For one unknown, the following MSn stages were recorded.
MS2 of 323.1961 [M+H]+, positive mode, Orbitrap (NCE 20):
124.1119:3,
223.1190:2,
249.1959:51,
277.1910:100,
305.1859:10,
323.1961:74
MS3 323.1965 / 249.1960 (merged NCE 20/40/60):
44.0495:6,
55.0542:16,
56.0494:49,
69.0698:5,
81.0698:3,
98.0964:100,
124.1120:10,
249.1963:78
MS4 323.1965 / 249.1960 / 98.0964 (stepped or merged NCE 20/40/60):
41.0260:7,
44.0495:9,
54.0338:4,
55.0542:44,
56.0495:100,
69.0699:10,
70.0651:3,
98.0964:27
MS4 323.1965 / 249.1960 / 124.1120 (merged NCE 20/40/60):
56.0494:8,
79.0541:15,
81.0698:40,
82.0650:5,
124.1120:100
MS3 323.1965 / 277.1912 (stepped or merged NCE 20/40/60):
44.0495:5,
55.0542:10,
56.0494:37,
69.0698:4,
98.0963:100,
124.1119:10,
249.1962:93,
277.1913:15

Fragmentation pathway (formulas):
C17H27N2O4+, minus C2H2O3 gives C15H25N2O+, minus C9H13NO gives C6H12N+
C17H27N2O4+, minus C2H2O3 gives C15H25N2O+, minus C7H11NO gives C8H14N+
C17H27N2O4+, minus CH2O2 gives C16H25N2O2+
Q: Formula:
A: C17H26N2O4
Q: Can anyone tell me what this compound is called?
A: Perindoprilat Lactam A
Q: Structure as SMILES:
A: CCCC(C(=O)O)N1C(=O)C2CC3CCCCC3N2C(=O)C1C
